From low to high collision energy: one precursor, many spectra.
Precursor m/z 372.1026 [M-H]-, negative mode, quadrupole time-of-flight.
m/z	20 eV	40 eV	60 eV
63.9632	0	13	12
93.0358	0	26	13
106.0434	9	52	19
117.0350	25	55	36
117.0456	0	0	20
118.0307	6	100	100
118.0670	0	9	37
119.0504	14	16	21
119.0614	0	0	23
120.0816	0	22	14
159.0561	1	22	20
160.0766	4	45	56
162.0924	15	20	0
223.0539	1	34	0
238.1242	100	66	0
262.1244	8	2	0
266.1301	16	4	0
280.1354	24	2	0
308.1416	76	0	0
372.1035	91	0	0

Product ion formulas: 223.0539 C10H11N2O2S-; 162.0924 C10H12NO-; 160.0766 C10H10NO-; 159.0561 C9H7N2O-; 120.0816 C8H10N-; 119.0504 C8H7O-; 118.0670 C8H8N-; 118.0307 C7H4NO-
Assigned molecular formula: C18H19N3O4S
Candidate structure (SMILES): CC(=O)Nc1cccc(C(C)NS(=O)(=O)Cc2noc3ccccc23)c1
Can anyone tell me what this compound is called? N-(3-{1-[(1,2-benzoxazol-3-yl)methanesulfonamido]ethyl}phenyl)acetamide
